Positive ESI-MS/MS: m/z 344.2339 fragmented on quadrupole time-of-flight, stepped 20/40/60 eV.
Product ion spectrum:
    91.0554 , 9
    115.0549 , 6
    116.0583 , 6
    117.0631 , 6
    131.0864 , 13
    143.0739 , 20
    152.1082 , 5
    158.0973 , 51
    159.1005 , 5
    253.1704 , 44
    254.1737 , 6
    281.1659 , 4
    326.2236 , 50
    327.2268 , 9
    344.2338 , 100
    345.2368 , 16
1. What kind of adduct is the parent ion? [M+H]+
2. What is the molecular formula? C20H29N3O2
3. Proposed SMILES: CN(C)C(=O)CC1(O)CCCN(Cc2ccccc2C(C)(C)C#N)C1
